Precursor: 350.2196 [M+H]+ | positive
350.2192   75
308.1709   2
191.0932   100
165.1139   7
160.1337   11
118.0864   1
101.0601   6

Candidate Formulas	C17H27N5O3 (+2.7 ppm), C12H28ClN9O (+5.1 ppm), C16H31NO7 (+6.5 ppm), C14H29ClFN7 (-9.7 ppm), C15H26F3N5O (+9.7 ppm); 19 CHNOPSFCl formulas within 10 ppm
Formula	C17H27N5O3
Fragments	191.0932 C9H11N4O+, 165.1139 C8H13N4+, 160.1337 C8H18NO2+, 101.0601 C5H9O2+
Groups	ester; amide
Smiles	CC1=C(C(=O)NC(C)CCC(=O)OC(C)C)C(C)n2ncnc2N1C
Instrument	Bruker timsTOF Pro 2
Collision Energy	20 eV
Ccs	188.3
